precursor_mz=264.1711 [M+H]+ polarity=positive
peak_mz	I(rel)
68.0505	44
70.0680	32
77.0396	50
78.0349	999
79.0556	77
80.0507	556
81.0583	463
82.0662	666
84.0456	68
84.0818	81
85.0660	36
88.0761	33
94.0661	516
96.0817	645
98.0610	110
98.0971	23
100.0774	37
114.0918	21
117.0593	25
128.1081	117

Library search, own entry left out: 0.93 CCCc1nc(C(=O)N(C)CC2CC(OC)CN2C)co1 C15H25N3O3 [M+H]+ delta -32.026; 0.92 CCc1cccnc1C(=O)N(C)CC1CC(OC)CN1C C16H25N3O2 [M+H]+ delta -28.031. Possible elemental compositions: C7H21N9S (-0.9 ppm), C14H21N3O2 (+1.7 ppm), C11H22FN3O3 (-2.6 ppm), C12H26NO3P (-4.6 ppm), C7H18FN9O (+7.6 ppm); 7 CHNOPSFCl formulas within 10 ppm. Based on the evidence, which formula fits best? C14H21N3O2. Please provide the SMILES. COC1CC(CN(C)C(=O)c2ccccn2)N(C)C1. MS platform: Bruker timsTOF Pro 2. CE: 60 eV. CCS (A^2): 156.8.
